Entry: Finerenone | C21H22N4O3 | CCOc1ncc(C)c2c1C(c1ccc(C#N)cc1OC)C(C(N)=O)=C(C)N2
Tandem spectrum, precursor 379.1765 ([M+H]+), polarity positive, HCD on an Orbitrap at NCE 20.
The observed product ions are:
strong (>30%): 218.092 379.175
medium (5-30%): 246.123 334.118
